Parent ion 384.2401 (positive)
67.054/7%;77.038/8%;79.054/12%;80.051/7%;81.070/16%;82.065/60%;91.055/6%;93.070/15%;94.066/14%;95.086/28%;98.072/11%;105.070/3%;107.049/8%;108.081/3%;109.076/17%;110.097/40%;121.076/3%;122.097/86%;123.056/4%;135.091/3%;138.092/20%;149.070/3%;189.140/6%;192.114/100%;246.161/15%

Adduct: [M+H]+
Neutral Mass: 383.2321
Candidate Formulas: C13H31ClFN9O (+1.1 ppm), C21H29N5O2 (+1.8 ppm), C18H33ClF3N3 (+3.4 ppm), C18H35F2NO3S (+5.9 ppm), C18H39ClNO3P (-7.3 ppm); 35 CHNOPSFCl formulas within 10 ppm
Formula: C21H29N5O2
Fragments: 192.114 C10H14N3O+; 122.097 C8H12N+; 110.097 C7H12N+; 109.076 C6H9N2+; 95.086 C7H11+
Groups: tertiary amine, pyrrolidine
Smiles: C1CCC(c2noc(CN3CC4CCCC4(c4nc(CC5CC5)no4)C3)n2)C1
Instrument: Bruker timsTOF Pro 2
Collision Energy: 60 eV
Ccs: 197.4
